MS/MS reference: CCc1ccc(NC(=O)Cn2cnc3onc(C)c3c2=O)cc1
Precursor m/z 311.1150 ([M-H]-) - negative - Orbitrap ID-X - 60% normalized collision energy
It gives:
        mz norm. int.        ion
  150.0300        100  C6H4N3O2-
  149.0222         18  C6H3N3O2-
  135.0065          5   C5HN3O2-
  123.0192         12
  121.0036         23   C5HN2O2-
  108.0197          9   C4H2N3O-
  107.0119         67    C4HN3O-
   83.0244          4
   82.0166         11
   65.9979         49
   41.9980          7       CNO-
